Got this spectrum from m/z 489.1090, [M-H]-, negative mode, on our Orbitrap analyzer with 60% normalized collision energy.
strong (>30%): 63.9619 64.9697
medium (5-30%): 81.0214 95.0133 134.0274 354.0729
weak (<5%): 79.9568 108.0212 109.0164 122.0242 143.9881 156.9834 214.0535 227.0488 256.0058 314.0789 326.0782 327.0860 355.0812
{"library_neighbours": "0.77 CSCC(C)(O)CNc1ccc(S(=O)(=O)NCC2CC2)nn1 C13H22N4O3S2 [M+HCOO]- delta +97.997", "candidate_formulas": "C23H19FN8S2 (+0.9 ppm), C24H21F3N2O4S (-2.3 ppm), C12H28ClFN4O11S (+3.0 ppm); 237 CHNOPSFCl formulas within 5 ppm", "formula": "C24H21F3N2O4S", "rdbe": "14", "groups": "ketone; sulfonamide; benzene ring; pyridine; pyrrolidine; trifluoromethyl", "name": "TBOPP", "smiles": "O=c1ccc(S(=O)(=O)N2CCCC2)cn1CC(=O)c1ccc(-c2cccc(C(F)(F)F)c2)cc1"}
